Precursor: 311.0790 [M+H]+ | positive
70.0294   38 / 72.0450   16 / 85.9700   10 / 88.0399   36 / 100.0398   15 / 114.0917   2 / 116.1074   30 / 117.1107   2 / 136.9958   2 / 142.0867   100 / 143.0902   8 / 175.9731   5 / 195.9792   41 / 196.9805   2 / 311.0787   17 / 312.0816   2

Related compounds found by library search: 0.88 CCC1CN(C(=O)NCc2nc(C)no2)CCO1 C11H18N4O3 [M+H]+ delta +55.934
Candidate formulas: C16H6N8 (+0.6 ppm), C9H16Cl2N6O2 (+1.8 ppm), C8H16F2O10 (+1.8 ppm), C10H13F3N4O2S (+1.9 ppm), C12H19FO4S2 (+2.7 ppm); 68 CHNOPSFCl formulas within 10 ppm
What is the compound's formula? C10H13F3N4O2S
Annotated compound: 3-ethyl-N-[5-(trifluoromethyl)-1,3,4-thiadiazol-2-yl]morpholine-4-carboxamide
Compound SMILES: CCC1COCCN1C(=O)Nc1nnc(C(F)(F)F)s1
MS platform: Bruker timsTOF Pro 2
Collision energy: stepped 20/40/60 eV
